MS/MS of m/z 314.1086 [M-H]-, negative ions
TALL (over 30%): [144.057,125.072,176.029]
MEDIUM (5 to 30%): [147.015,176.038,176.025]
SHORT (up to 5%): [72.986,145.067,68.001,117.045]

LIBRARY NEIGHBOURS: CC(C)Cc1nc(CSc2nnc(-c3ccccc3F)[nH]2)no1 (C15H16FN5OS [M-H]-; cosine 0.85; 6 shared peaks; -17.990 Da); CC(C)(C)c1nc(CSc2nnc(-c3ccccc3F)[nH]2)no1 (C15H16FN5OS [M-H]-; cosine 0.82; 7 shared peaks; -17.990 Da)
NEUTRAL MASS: 315.1154
CANDIDATE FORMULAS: C15H17N5OS (+1.6 ppm), C13H19FN3O3P (+3.4 ppm), C11H17N5O6 (-6.4 ppm), C7H13F4N9O (-6.5 ppm); 42 CHNOPSFCl formulas within 10 ppm
FORMULA: C15H17N5OS
PRECURSOR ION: C15H16N5OS-
SMILES: CC(C)Cc1nc(CSc2nnc(-c3ccccc3)[nH]2)no1
INSTRUMENT: Bruker timsTOF Pro 2
COLLISION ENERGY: 60 eV
CCS: 177.7
